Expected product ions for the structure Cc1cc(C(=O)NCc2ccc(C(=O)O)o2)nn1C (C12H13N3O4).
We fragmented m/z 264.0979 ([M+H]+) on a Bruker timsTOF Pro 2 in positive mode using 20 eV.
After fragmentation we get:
{97.029, 4};{123.056, 39};{125.024, 100};{246.088, 5};{264.098, 3}
CCS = 154.7
